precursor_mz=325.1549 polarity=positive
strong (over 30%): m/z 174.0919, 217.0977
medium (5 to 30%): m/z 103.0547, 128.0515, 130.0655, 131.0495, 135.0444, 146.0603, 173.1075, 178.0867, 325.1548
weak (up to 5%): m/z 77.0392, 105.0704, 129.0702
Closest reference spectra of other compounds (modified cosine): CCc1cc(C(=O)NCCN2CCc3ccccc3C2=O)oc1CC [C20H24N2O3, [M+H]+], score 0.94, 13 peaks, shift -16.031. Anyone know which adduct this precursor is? [M+H]+. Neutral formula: C19H20N2O3. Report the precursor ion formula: C19H21N2O3+. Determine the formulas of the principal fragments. 217.0977 C12H13N2O2+, 178.0867 C10H12NO2+, 174.0919 C11H12NO+, 135.0444 C8H7O2+, 130.0655 C9H8N+. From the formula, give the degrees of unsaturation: 11. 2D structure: O=C(NCCN1CCc2ccccc2C1=O)c1occ2c1CCC2. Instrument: Bruker timsTOF Pro 2. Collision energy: 20/40/60 eV combined. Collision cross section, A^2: 179.8.
